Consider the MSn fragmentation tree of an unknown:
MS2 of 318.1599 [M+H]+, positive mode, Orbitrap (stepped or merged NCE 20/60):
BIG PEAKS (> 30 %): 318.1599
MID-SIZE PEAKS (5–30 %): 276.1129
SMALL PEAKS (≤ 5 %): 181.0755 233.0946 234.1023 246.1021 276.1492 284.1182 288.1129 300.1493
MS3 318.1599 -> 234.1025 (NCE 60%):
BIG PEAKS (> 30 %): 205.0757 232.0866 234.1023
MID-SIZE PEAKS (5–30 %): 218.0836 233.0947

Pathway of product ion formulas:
C20H20N3O+ -(C5H8O)-> C15H12N3+
Give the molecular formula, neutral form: C20H19N3O
Candidate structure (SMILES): CC1(C)CC(=O)c2c(nn(-c3ccccc3)c2-c2cccnc2)C1
